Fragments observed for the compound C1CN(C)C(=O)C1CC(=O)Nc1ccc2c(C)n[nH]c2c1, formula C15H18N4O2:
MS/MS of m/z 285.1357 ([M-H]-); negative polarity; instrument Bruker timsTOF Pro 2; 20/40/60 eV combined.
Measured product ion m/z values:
mass=118.0667; i=62
mass=131.0511; i=3
mass=146.0728; i=63
mass=226.0962; i=5
mass=226.1041; i=2
mass=285.1358; i=100
CCS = 174.7
